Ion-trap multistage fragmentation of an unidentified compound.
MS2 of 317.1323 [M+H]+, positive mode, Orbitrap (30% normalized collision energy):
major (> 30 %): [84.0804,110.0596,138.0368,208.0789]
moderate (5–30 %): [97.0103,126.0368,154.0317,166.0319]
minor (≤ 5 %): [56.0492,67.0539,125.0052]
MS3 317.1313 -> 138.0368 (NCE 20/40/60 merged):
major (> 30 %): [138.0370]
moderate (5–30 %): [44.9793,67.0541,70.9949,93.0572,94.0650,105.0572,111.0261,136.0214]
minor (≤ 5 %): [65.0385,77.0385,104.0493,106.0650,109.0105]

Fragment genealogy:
C17H21N2O2S+ -(C10H13NO2)-> C7H8NS+
formula	C17H20N2O2S
smiles	O(c1cccc(C)n1)C1CCN(C(=O)Cc2cccs2)CC1
